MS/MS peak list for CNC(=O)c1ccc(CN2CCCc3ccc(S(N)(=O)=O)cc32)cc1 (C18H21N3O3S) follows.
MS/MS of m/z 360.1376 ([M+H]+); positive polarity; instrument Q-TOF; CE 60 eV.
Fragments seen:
mz_array <- c(132.0813, 120.0811, 91.0544, 131.0736, 116.0498, 130.0661, 148.0763, 117.0575, 105.0703, 120.0444, 90.0470, 194.0978)
intensity_array <- c(100, 29, 23, 19, 17, 12, 11, 9, 6, 6, 6, 5)
annotation <- c("C9H10N+", "C8H10N+", "C7H7+", "C9H9N+", "C8H6N+", "C9H8N+", "C9H10NO+", "C8H7N+", "C8H9+", "C7H6NO+", "C7H6+", NA)
